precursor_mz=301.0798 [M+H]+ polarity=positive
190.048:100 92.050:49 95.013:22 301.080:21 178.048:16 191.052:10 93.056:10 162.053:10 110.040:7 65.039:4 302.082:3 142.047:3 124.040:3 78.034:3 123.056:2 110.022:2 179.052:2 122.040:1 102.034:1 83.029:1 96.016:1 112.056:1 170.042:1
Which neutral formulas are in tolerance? C13H11F3N2O3 (+1.2 ppm), C11H13F5N2S (+1.9 ppm), C13H17ClN2O2S (+8.7 ppm), C19H9FN2O (+8.8 ppm); 54 CHNOPSFCl formulas within 10 ppm. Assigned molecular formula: C13H11F3N2O3. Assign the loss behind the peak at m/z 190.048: C5H5NO2. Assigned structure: O=C(NCc1cccnc1OCC(F)(F)F)c1ccoc1. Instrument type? Bruker timsTOF Pro 2. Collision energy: 20/40/60 eV combined. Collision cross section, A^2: 159.2.
